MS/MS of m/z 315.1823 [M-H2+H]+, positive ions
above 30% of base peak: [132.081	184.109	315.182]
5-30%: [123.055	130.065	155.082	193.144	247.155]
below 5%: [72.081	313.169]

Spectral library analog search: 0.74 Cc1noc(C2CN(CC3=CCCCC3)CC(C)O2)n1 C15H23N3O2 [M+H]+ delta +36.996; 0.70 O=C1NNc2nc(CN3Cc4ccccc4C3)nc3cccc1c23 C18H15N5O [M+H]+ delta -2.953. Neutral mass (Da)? 316.1899. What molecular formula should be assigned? C17H24N4O2. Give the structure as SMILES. CC(C)(CNC(=O)C1CNC(=O)N1)N1CCc2ccccc2C1. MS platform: Bruker timsTOF Pro 2. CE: 20 eV. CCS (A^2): 168.9.
